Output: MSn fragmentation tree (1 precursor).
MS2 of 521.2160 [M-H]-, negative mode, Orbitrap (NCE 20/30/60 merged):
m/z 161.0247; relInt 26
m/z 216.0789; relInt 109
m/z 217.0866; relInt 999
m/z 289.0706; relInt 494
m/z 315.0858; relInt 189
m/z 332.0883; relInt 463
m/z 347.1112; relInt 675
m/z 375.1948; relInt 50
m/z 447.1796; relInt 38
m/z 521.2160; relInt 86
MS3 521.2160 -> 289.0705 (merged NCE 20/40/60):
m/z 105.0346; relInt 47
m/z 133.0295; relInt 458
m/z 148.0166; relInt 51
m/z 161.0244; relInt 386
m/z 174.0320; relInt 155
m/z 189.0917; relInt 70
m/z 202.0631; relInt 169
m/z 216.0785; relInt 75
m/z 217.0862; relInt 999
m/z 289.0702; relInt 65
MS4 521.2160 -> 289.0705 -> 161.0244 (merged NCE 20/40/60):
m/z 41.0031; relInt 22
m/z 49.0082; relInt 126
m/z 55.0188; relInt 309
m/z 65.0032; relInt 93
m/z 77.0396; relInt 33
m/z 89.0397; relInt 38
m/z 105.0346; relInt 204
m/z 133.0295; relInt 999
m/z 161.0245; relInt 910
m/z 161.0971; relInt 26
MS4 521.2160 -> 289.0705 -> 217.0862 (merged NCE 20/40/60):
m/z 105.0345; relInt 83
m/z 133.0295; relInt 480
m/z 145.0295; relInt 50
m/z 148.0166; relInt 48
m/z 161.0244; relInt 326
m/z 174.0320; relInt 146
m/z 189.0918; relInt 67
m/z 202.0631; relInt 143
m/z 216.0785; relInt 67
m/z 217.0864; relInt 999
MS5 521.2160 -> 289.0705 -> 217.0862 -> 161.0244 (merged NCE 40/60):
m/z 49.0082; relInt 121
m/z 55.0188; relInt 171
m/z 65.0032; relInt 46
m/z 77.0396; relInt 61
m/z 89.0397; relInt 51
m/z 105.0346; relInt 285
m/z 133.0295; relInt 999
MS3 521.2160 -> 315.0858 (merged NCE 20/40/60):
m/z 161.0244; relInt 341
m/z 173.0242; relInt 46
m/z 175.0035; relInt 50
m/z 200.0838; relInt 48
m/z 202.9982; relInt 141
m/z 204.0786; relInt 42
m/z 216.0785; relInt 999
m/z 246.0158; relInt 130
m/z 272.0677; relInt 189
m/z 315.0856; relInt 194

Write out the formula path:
C30H33O8- -(C15H20O2)-> C15H13O6- -(C6H8O3)-> C9H5O3-
C30H33O8- -(C15H20O2)-> C15H13O6- -(C2O3)-> C13H13O3- -(C4H8)-> C9H5O3-
C30H33O8- -(C13H18O2)-> C17H15O6-
Q: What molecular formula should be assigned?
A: C30H34O8
Q: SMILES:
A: Oc1c(O)cc(C2=C(OC)C(=O)OC2(Cc2ccc(O)c(CC=C(C)C)c2)C(=O)OC)cc1CC=C(C)C
